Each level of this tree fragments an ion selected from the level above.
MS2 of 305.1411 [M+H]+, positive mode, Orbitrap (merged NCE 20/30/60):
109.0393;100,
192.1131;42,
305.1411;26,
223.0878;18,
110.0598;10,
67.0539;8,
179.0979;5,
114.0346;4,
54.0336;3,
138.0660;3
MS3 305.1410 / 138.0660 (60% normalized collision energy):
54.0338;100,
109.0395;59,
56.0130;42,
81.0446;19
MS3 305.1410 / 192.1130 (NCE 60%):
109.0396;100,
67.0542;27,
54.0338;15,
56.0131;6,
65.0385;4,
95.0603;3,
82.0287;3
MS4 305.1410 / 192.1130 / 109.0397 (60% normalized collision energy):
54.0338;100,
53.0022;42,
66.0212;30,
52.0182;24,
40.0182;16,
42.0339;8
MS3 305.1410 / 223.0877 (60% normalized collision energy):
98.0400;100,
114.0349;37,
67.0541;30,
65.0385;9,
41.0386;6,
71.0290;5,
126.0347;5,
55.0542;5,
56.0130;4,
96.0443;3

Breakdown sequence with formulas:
C15H18FN4O2+, minus C9H10FNO gives C6H8N3O+
C15H18FN4O2+, minus C5H4FNO gives C10H14N3O+, minus C5H9N gives C5H5N2O+
C15H18FN4O2+, minus C4H6N2 gives C11H12FN2O2+
Formula	C15H17FN4O2
Smiles	Cn1nccc1C(=O)N1CCC(COc2ccc(F)cn2)C1
Name	5-fluoro-2-{[1-(1-methyl-1H-pyrazole-5-carbonyl)pyrrolidin-3-yl]methoxy}pyridine
